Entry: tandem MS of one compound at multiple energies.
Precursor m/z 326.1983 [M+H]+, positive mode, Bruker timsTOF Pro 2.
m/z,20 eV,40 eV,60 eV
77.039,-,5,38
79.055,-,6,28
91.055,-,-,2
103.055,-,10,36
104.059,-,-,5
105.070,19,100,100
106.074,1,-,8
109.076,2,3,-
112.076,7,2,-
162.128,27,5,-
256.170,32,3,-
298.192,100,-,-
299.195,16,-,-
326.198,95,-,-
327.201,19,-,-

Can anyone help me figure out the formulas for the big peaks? 256.170 C17H22NO+; 162.128 C11H16N+; 105.070 C8H9+; 103.055 C8H7+; 79.055 C6H7+; 77.039 C6H5+
Elemental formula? C18H23N5O
Write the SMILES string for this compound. C1Cc2nnnn2CCC1C(=O)N(CCc1ccccc1)C1CC1
